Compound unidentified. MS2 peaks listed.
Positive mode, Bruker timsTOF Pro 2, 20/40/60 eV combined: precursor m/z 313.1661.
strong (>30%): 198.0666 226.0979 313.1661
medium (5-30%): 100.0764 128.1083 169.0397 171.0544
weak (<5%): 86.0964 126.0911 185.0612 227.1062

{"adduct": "[M+H]+", "neutral_losses": "C4H9NO (morpholine) to 226.0979", "formula": "C17H20N4O2", "name": "N-[3-(morpholin-4-yl)propyl]-8-oxa-3,5-diazatricyclo[7.4.0.0,2,7]trideca-1(9),2(7),3,5,10,12-hexaen-6-amine", "smiles": "C1CN(CCCNc2ncnc3c2oc2ccccc23)CCO1"}
